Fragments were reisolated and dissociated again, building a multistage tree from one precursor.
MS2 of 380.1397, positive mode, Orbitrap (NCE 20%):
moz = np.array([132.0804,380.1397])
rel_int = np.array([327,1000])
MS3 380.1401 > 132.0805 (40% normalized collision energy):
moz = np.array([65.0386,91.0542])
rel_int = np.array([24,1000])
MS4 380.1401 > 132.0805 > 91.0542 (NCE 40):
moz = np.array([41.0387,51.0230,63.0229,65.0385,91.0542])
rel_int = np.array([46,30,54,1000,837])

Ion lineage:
C24H18N3O2+ -(C15H8N2O2)-> C9H10N+ -(C2H3N)-> C7H7+
ADDUCT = [M+H]+
FORMULA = C24H17N3O2
CLASS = Organoheterocyclic compounds > Pyrimidodiazepines
NAME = Benzomalvin B
SMILES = CN1C(=O)c2ccccc2-n2c(nc3ccccc3c2=O)C1=Cc1ccccc1
